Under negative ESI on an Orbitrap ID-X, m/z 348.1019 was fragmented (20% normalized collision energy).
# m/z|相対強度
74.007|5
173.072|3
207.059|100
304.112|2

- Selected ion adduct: [M-H]-
- What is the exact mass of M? 349.1096
- Which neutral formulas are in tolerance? C11H17ClF5N5 (-0.3 ppm), C16H19N3O4S (-1.3 ppm), C11H19F4N3O3S (+2.4 ppm), C18H20ClNO4 (+3.1 ppm), C8H19Cl2F2N9 (-4.8 ppm); 44 CHNOPSFCl formulas within 5 ppm
- Which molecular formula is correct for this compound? C16H19N3O4S
- Fragment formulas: 207.059 C10H11N2OS-, 74.007 C2H4NS-
- Identify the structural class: Organoheterocyclic compounds > Lactams > Beta lactams
- Natural-product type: Amino acids and Peptides > β-lactams
- Give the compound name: Ampicillin
- Assigned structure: CC1(C)SC2C(NC(=O)C(N)c3ccccc3)C(=O)N2C1C(=O)O
- Which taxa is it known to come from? Streptomyces niveus, Streptomyces koyangensis, Streptomyces hygroscopicus and 1 more
